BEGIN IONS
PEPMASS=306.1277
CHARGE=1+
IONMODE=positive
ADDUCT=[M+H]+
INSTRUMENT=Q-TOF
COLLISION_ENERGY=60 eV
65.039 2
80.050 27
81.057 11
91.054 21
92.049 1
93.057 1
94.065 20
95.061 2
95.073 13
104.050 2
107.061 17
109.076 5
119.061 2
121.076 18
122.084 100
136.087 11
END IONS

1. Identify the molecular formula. C15H19N3O2S
2. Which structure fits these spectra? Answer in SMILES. Cc1ccc(NS(=O)(=O)Cc2ccccc2)c(N(C)C)n1
